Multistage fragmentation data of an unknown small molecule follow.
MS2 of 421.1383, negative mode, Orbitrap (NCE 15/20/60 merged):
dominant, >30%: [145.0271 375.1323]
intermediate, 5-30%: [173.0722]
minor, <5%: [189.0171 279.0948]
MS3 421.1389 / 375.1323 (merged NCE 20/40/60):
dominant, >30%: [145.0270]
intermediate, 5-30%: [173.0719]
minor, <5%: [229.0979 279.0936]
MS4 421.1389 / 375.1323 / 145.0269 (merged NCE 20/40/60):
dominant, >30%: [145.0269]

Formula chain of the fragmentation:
C21H20F3N2O4-, minus CH2O2 gives C20H18F3N2O2-, minus C13H14N2O2 gives C7H4F3-
Question: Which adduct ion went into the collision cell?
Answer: [M+HCOO]-
Question: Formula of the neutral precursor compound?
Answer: C20H19F3N2O2
Question: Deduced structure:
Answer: CCC(=O)N1CCCc2ccc(NC(=O)c3ccccc3C(F)(F)F)cc21
Question: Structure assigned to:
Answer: N-(1-propanoyl-1,2,3,4-tetrahydroquinolin-7-yl)-2-(trifluoromethyl)benzamide
